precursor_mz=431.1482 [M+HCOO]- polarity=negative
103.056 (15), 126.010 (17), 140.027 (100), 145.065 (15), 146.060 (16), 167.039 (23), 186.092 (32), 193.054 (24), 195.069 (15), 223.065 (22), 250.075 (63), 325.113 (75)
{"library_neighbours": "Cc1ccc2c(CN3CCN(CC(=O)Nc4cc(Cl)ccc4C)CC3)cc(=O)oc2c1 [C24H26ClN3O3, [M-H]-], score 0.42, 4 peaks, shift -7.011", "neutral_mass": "386.1510", "formula": "C20H23ClN4O2", "groups": "amide, aniline nitrogen, urea, benzene ring, pyrrolidine, aryl chloride", "smiles": "NC(=O)NC(Cc1ccccc1)C(=O)NC1CCN(c2ccc(Cl)cc2)C1", "instrument": "Bruker timsTOF Pro 2", "collision_energy": "60 eV", "ccs": "202.5"}
